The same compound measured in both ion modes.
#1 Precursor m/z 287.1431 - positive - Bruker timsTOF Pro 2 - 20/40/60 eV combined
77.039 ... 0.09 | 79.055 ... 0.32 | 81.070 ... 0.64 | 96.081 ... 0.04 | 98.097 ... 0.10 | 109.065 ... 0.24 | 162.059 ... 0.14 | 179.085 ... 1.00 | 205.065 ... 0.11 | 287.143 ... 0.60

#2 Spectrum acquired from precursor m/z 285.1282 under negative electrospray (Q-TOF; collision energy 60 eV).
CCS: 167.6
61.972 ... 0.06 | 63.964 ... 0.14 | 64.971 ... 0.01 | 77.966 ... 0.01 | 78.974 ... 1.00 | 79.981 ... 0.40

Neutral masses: 286.1358 from 287.1431 as [M+H]+; 286.1355 from 285.1282 as [M-H]-.
FORMULA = C13H22N2O3S
FRAGMENTS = from the [M+H]+ precursor, 179.085 C6H15N2O2S+; 162.059 C6H12NO2S+; 109.065 C7H9O+; 81.070 C6H9+; 79.055 C6H7+
SMILES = NS(=O)(=O)CC1CCCN(C(=O)C2CC2C2CC2)C1
